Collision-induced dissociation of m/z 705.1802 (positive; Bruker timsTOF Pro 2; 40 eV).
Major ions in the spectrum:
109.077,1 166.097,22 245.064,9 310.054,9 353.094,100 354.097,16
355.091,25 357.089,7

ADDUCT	[2M+H]+
FORMULA	C16H18Cl2N4O
PRECURSOR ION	C32H37Cl4N8O2+
FRAGMENTS	353.094 C16H19Cl2N4O+; 166.097 C8H12N3O+
SMILES	Cc1cc(C(=O)N2CCCN(c3ccc(Cl)c(Cl)c3)CC2)n[nH]1
NAME	1-(3,4-dichlorophenyl)-4-(3-methyl-1H-pyrazole-5-carbonyl)-1,4-diazepane
